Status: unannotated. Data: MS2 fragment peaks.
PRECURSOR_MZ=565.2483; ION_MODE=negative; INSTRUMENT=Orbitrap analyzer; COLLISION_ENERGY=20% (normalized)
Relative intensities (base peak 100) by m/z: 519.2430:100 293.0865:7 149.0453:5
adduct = [M+HCOO]-
neutral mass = 520.2520
neutral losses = CH2O2 (formic acid from the adduct) to 519.2430
formula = C24H40O12
smiles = C1(O)C(COC2OCC(O)C(O)C2O)OC(OC(C)C=CC2(O)C(C)CC(=O)CC2(C)C)C(O)C1O
reported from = Alangium platanifolium
